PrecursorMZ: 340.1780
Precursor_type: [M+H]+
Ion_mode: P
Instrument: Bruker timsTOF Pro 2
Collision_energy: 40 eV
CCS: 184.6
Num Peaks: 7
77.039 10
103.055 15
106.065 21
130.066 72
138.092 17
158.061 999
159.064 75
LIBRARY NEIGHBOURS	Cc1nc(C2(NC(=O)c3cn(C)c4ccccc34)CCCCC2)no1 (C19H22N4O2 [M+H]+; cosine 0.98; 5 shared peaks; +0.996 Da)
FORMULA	C18H21N5O2
SMILES	COCCn1nnc2c1CCN(C(=O)c1cn(C)c3ccccc13)C2
